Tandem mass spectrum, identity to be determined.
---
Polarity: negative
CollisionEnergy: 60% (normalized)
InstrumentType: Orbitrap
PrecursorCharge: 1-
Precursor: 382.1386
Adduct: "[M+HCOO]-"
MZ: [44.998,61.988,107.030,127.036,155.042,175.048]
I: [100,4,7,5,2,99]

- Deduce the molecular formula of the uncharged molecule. C17H18F3N3O
- Structure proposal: Cc1ccccc1C(=O)NCCn1nc(C(F)(F)F)cc1C1CC1
